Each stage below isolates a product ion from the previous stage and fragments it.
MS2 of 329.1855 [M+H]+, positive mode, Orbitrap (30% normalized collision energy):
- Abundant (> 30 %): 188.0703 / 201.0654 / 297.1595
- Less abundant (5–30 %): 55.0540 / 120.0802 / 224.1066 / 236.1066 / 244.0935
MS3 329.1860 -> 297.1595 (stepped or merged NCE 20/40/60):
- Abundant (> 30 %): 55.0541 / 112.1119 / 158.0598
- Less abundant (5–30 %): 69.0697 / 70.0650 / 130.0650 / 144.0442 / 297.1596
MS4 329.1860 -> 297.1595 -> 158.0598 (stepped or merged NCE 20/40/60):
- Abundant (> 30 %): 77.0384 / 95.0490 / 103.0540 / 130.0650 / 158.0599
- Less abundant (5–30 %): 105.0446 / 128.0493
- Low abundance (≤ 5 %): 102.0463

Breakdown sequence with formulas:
C19H25N2O3+ -(CH4O)-> C18H21N2O2+ -(C8H13NO)-> C10H8NO+
Q: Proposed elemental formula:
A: C19H24N2O3
Q: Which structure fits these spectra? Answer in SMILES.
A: COC(=O)c1cn(CC(=O)N2C(C)CCCC2C)c2ccccc12
